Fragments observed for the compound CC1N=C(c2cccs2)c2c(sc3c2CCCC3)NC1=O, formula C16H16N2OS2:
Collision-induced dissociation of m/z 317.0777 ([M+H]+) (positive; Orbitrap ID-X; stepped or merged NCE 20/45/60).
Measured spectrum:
S (>30%): 317.0780 [C16H17N2OS2+]
M (5-30%): 272.0566 [C15H14NS2+],177.0482 [C9H9N2S+],205.0797 [C11H13N2S+],111.0263 [C6H7S+],180.0843 [C10H14NS+],289.0833 [C15H17N2S2+],244.0252 [C13H10NS2+]
